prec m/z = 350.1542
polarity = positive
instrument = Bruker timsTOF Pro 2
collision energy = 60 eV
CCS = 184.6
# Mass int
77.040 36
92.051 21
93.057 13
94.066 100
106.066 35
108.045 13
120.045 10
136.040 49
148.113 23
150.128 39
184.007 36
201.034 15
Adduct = [M+H]+
Formula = C17H23N3O3S
Smiles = c1ccccc1N(CCCC)C(=O)c1[nH]c(C)c(S(N)(=O)=O)c1C
Name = N-butyl-3,5-dimethyl-N-phenyl-4-sulfamoyl-1H-pyrrole-2-carboxamide
